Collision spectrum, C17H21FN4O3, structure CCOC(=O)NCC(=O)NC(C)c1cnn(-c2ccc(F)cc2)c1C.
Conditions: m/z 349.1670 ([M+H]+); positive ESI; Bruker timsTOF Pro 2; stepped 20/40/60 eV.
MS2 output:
95.0291 [8] C6H4F+
136.0565 [18]
161.0642 [3]
162.0716 [3]
176.0880 [4]
177.0833 [5] C10H10FN2+
187.0675 [4] C11H8FN2+
203.0989 [100] C12H12FN2+
